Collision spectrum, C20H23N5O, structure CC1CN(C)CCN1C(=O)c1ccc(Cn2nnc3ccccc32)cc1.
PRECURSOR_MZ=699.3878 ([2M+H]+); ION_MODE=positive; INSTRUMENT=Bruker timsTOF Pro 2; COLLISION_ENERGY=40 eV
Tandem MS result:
BEGIN PEAKS
[350.197,100%] "C20H24N5O+"
[231.149,27%] "C14H19N2O+"
[236.082,17%] "C14H10N3O+"
END PEAKS
CCS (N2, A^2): 264.2
